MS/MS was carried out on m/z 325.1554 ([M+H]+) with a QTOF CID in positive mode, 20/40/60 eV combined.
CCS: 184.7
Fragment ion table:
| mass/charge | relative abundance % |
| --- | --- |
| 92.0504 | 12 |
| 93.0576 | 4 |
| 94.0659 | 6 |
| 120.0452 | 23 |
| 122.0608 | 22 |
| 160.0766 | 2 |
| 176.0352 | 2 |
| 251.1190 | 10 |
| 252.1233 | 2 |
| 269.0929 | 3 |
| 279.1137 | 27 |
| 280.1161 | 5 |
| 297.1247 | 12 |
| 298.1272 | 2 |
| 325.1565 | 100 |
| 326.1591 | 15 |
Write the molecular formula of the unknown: C19H20N2O3. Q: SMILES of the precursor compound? CCOC(=O)c1ccc2c(c1)CCCN2C(=O)c1ccc(C)nc1.
